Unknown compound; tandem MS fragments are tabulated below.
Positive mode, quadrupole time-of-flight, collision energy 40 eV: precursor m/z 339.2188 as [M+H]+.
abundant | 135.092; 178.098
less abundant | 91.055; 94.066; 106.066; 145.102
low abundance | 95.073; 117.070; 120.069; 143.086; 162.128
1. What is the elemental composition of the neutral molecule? C20H26N4O
2. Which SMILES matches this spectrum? CN(C)c1cccc(CNC(=O)N2CCC(Cc3ccccc3)C2)n1
3. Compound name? 3-benzyl-N-{[6-(dimethylamino)pyridin-2-yl]methyl}pyrrolidine-1-carboxamide
